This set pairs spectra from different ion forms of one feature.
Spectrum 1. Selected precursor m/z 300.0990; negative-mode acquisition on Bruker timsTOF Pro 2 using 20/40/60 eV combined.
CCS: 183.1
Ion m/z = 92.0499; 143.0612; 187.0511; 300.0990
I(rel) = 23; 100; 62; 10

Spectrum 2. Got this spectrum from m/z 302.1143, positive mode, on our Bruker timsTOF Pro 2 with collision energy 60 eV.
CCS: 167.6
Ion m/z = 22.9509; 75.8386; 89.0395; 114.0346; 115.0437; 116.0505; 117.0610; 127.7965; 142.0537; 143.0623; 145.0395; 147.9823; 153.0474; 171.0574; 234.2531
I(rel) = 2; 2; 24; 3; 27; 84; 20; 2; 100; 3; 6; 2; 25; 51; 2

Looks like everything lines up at 301.1063 from 300.0990 as [M-H]-, 301.1070 from 302.1143 as [M+H]+ neutral.
Formula	C15H15N3O4
Fragments	from the [M-H]- precursor, 143.0612 C9H7N2-
Smiles	O=C(O)C1COCCN1C(=O)c1ccn(-c2ccccc2)n1
